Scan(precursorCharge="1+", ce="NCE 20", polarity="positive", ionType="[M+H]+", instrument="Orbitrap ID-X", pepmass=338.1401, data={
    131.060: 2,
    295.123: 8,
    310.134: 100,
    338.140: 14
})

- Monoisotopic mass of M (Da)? 337.1327
- Which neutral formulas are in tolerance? C9H22ClF2N5O4 (0.0 ppm), C21H15N5 (+0.2 ppm), C13H16F5N5 (+0.7 ppm), C14H21F2NO6 (-2.6 ppm); 26 CHNOPSFCl formulas within 5 ppm
- Write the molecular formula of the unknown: C21H15N5
- SMILES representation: c1ccc(-c2ccc(-n3nnnc3-c3c[nH]c4ccccc34)cc2)cc1
